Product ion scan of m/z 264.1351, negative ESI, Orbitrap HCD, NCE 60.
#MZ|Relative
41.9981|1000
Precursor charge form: [M-H]-
Formulas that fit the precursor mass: C11H21F2N3S (-0.2 ppm), C13H19N3O3 (-1.0 ppm), C8H20ClN7O (+2.2 ppm), C7H20N7O2P (+2.9 ppm)
Molecular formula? C13H19N3O3
Assign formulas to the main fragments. 41.9981 CNO-
Compound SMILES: O=C(NCC(C)(C)C(=O)O)c1cncnc1C(C)C
